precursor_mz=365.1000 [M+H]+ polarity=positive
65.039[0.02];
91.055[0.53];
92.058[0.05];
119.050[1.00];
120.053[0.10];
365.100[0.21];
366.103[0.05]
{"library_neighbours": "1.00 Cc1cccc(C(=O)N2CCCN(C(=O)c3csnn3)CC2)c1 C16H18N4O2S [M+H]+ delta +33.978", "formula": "C17H20N2O3S2", "smiles": "c1ccc(C(=O)N2CCCN(S(=O)(=O)c3cccs3)CC2)cc1C", "instrument": "Bruker timsTOF Pro 2", "collision_energy": "stepped 20/40/60 eV", "ccs": "178.5"}
